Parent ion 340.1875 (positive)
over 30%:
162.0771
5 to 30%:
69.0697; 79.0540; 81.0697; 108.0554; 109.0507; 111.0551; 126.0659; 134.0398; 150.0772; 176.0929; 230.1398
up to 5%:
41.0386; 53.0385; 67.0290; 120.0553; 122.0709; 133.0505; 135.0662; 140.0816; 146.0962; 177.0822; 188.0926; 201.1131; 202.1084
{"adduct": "[M+H]+", "neutral_mass": "339.1808", "formula": "C17H21N7O", "precursor_ion": "C17H22N7O+", "smiles": "Cc1cc(OCC2CCN(c3cc(C)nc4ncnn34)CC2)ncn1", "instrument": "Orbitrap ID-X", "collision_energy": "NCE 60"}
